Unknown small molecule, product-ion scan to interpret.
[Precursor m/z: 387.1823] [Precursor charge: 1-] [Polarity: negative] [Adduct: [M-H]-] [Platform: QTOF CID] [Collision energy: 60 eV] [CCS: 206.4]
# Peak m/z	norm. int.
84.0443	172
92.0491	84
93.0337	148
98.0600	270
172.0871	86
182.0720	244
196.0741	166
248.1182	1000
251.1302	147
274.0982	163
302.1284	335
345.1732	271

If [M-H]- is correct, the neutral compound is 387.1823 + 1.0073 = 388.1896 Da.
10 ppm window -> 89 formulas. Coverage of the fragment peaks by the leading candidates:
C13H22F2N10O2 +0.1 ppm, 92%
C23H24N4O2 -0.9 ppm, 100%
C15H26ClFN8O -1.6 ppm, 92%
C16H24N10S -2.7 ppm, 100%
C16H21FN10O +3.1 ppm, 100%
Explained-intensity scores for C23H24N4O2 and C16H24N10S are indistinguishable; the molecular formula is C23H24N4O2 (-0.9 ppm, RDBE 14).
Annotated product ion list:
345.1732 C21H21N4O-, loss of ketene (C2H2O)
302.1284 C19H16N3O-, loss of C4H7NO
274.0982 C17H12N3O-, loss of C6H11NO
251.1302 C15H15N4-, loss of C8H8O2
248.1182 C16H14N3-, loss of C7H9NO2
182.0720 C11H8N3-, loss of C12H15NO2
98.0600 C5H8NO-, loss of C18H15N3O
93.0337 C6H5O-, loss of C17H18N4O
84.0443 C4H6NO-, loss of C19H17N3O
Conclusion: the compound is N(C(=O)C1CCN(C(C)=O)C1)c1cc(-c2ccc(C)cc2)nn1-c1ccccc1, formula C23H24N4O2.
